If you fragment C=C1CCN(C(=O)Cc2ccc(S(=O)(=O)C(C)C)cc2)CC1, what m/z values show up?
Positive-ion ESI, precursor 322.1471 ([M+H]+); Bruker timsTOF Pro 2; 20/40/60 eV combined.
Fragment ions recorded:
peakList = [(322.148, 1.000), (280.101, 0.262), (124.076, 0.262), (215.131, 0.168), (107.050, 0.111), (95.050, 0.103), (98.097, 0.101), (96.081, 0.083), (91.055, 0.065), (90.047, 0.051), (165.001, 0.039), (262.091, 0.033), (79.055, 0.021)]
